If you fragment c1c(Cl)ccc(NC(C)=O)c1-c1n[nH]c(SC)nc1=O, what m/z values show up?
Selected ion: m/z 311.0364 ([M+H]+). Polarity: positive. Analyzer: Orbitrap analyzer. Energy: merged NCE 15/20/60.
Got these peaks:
BEGIN PEAKS
62.0184 (4),
74.0058 (17),
89.0167 (8),
133.0635 (5),
151.0058 (10),
153.0215 (19),
179.0009 (10),
197.0114 (8),
209.9650 (6),
251.0152 (33),
269.0257 (100)
END PEAKS
